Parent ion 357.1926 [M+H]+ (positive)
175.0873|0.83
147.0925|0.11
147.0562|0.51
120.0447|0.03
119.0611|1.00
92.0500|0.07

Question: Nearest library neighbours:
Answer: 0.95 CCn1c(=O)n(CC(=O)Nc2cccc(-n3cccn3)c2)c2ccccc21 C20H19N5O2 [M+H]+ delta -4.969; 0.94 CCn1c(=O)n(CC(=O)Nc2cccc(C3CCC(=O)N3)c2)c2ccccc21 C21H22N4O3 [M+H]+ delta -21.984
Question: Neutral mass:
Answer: 356.1848
Question: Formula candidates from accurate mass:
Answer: C19H24N4O3 (+1.4 ppm), C16H25FN4O4 (-1.9 ppm), C13H26F2N4O5 (-5.1 ppm), C13H29ClN4O5 (+7.5 ppm), C15H20N10O (+8.9 ppm); 52 CHNOPSFCl formulas within 10 ppm
Question: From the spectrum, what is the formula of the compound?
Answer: C19H24N4O3
Question: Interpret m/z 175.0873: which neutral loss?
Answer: C9H14N2O2
Question: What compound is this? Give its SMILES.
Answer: CCn1c(=O)n(CC(=O)N2CCCC3C(=O)N(C)CC32)c2ccccc21
Question: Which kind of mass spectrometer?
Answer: Bruker timsTOF Pro 2
Question: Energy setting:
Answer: 60 eV
Question: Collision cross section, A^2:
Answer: 187.9
